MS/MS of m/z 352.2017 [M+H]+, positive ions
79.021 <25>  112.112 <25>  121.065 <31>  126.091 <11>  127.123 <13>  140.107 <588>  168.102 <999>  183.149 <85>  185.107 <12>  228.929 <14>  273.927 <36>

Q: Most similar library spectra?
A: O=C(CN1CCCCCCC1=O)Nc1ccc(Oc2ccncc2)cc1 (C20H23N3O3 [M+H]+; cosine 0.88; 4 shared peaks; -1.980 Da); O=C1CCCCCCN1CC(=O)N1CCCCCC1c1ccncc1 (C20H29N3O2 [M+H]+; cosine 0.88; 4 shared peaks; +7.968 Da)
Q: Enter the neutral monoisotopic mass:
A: 351.1947
Q: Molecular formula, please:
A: C21H25N3O2
Q: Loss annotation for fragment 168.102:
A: C12H12N2
Q: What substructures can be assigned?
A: amide, lactam, benzene ring, pyridine
Q: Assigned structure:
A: O=C(CN1CCCCCCC1=O)NC(c1ccccc1)c1ccccn1
Q: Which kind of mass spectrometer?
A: Orbitrap ID-X
Q: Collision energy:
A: NCE 30%
